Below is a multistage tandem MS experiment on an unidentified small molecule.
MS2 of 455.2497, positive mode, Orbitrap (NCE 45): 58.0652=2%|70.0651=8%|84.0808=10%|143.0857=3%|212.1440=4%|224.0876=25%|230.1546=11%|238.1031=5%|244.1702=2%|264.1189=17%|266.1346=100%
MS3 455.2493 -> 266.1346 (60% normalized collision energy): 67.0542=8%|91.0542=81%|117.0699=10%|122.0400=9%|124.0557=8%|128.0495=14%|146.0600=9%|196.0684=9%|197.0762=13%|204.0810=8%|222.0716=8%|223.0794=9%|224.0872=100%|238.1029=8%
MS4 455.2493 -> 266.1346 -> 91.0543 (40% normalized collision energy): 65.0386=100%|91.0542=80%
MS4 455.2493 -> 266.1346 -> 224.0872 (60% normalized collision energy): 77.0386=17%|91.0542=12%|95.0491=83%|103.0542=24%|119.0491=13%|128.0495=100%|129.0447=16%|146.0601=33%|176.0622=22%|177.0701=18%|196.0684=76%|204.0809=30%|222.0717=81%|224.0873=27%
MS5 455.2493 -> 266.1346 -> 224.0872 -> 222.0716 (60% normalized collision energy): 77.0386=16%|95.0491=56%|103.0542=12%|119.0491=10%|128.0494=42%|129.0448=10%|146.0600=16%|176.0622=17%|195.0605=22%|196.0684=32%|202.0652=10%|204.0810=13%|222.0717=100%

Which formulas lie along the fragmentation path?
C30H32FN2O+ -(C12H15NO)-> C18H17FN+ -(C11H10FN)-> C7H7+
C30H32FN2O+ -(C12H15NO)-> C18H17FN+ -(C3H6)-> C15H11FN+ -(H2)-> C15H9FN+
{"adduct": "[M+H]+", "formula": "C30H31FN2O", "class": "Pyrroles / Substituted pyrroles", "name": "Siramesine", "smiles": "Fc1ccc(-n2cc(CCCCN3CCC4(CC3)OCc3ccccc34)c3ccccc32)cc1"}
